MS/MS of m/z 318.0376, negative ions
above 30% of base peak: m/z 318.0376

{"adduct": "[M-H]-", "neutral_mass": "319.0449", "formula": "C14H13N3O2S2", "rdbe": "10", "instrument": "Orbitrap ID-X", "collision_energy": "NCE 20%"}
